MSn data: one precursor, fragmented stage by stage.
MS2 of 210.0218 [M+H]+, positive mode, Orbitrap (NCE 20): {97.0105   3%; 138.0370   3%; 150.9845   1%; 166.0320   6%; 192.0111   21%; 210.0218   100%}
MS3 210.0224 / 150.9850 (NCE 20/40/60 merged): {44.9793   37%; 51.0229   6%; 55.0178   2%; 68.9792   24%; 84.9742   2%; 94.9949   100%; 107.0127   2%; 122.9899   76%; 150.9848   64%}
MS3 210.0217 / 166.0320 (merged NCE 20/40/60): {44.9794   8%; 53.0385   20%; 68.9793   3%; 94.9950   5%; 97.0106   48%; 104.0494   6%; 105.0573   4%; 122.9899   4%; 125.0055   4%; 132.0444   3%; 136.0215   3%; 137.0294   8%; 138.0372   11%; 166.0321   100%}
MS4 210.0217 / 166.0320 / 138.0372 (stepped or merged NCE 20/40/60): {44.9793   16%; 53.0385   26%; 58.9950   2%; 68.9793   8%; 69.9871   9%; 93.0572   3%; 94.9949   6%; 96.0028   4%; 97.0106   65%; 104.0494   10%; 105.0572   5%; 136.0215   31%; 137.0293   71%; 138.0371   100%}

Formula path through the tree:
C9H8NO3S+, minus C2H5NO gives C7H3O2S+
C9H8NO3S+, minus CO2 gives C8H8NOS+, minus CO gives C7H8NS+
Formula: C9H7NO3S
Smiles: Cc1nc(-c2cc(C(=O)O)co2)cs1
